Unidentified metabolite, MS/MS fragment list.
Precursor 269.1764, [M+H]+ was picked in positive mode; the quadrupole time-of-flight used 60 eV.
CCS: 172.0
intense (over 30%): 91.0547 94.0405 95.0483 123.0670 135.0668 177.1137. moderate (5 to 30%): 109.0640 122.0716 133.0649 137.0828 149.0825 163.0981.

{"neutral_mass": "268.1688", "precursor_ion": "C16H21N4+", "fragments": "123.0670 C5H7N4+, 95.0483 C4H5N3+, 91.0547 C7H7+", "diagnostic_ions": "91.0547 = benzyl/tropylium", "formula": "C16H20N4", "rdbe": "9", "groups": "aniline nitrogen, benzene ring, piperidine, pyrimidine", "smiles": "Nc1nccc(N2CCC(Cc3ccccc3)CC2)n1", "name": "4-(4-benzylpiperidin-1-yl)pyrimidin-2-amine"}
